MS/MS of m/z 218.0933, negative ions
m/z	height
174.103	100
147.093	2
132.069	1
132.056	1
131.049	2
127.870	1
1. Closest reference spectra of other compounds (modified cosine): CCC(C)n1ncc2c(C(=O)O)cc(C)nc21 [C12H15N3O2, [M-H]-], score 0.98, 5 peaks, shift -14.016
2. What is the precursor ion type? [M-H]-
3. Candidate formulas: C11H13N3O2 (-0.9 ppm), C6H14ClN7 (+3.0 ppm)
4. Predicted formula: C11H13N3O2
5. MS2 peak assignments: 174.103 C10H12N3-
6. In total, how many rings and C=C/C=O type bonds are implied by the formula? 7
7. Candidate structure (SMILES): Cc1cc(C(=O)O)c2cnn(C(C)C)c2n1
8. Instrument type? Orbitrap ID-X
9. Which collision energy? NCE 30%
